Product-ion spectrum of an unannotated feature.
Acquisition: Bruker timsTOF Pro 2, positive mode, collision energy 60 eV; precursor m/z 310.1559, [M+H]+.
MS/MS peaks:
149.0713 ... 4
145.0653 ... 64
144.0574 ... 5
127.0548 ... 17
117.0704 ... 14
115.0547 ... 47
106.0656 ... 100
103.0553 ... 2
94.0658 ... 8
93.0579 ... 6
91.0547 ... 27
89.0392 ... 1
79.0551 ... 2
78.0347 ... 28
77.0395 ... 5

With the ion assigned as [M+H]+, the free molecule has mass 310.1559 - 1.0073 = 309.1486.
26 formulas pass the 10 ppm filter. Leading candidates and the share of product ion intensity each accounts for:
C15H20FN3O3 -0.8 ppm, 89%
C16H24NO3P -2.4 ppm, 90%
C18H19N3O2 +2.9 ppm, 89%
C11H16FN9O +7.9 ppm, 89%
C15H23N3O2S -8.0 ppm, 89%
Candidate C18H19N3O2 preferred (+2.9 ppm, RDBE 11); candidates such as C16H24NO3P achieve the same coverage only with more heteroatom kinds.
Peak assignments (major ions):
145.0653 C10H9O+, loss of C8H11N3O
127.0548 C10H7+, loss of C8H13N3O2
117.0704 C9H9+, loss of C9H11N3O2
115.0547 C9H7+, loss of C9H13N3O2
106.0656 C7H8N+, loss of C11H12N2O2
91.0547 C7H7+, loss of C11H13N3O2
78.0347 C5H4N+, loss of C13H16N2O2
Annotation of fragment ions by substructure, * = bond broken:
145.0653 *Cc1oc2ccccc2c1C
106.0656 *CCc1ccccn1
78.0347 *c1ccccn1
Identity: 3-[(3-methyl-1-benzofuran-2-yl)methyl]-1-[2-(pyridin-2-yl)ethyl]urea, C18H19N3O2, structure Cc1c(CNC(=O)NCCc2ccccn2)oc2ccccc12.
